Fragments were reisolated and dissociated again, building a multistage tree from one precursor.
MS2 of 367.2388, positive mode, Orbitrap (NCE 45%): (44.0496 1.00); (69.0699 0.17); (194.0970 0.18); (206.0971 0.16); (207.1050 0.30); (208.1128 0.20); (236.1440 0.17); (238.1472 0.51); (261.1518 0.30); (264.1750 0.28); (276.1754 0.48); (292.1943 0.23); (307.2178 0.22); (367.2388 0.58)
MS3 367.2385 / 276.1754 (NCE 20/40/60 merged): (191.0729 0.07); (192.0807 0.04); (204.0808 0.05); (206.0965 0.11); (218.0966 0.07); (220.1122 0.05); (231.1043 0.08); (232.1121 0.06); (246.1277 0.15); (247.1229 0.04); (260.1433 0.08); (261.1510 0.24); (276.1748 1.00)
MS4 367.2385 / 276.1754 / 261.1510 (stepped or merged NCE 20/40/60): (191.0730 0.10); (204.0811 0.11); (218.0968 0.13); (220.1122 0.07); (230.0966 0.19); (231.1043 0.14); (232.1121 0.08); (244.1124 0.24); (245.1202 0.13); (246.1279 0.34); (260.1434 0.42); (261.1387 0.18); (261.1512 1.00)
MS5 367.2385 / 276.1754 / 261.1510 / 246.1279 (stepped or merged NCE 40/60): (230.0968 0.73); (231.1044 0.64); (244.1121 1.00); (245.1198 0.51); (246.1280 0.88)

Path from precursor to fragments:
C23H31N2O2+, minus C3H9NO2 gives C20H22N+, minus CH3 gives C19H19N+, minus CH3 gives C18H16N+
1. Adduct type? [M+H]+
2. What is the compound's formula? C23H30N2O2
3. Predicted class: Ergoline and derivatives / Clavines and derivatives
4. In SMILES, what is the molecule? C=CC(C)(C)c1[nH]c2cccc3c2c1CC1C3C(OC(C)=O)C(C)CN1C
5. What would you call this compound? Fumigaclavine C
6. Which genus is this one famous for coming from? Aspergillus
